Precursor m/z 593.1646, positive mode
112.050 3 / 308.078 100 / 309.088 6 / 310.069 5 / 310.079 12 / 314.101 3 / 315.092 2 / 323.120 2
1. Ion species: [2M+Na]+
2. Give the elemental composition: C12H16ClN3O3
3. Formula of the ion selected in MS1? C24H32Cl2N6NaO6+
4. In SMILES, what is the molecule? CCOC(=O)C1CCCN(c2cn[nH]c(=O)c2Cl)C1
5. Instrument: Bruker timsTOF Pro 2
6. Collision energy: stepped 20/40/60 eV
7. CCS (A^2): 237.8
